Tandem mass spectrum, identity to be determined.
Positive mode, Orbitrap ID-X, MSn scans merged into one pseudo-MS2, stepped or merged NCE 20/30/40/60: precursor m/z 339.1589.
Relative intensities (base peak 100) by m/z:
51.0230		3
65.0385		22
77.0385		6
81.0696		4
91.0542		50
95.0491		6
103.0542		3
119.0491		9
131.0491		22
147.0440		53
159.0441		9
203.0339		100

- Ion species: [M+H]+
- Neutral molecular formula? C21H22O4
- Library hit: Bergamottin
- What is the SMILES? CC(C)=CCCC(C)=CCOc1c2ccoc2cc2oc(=O)ccc12
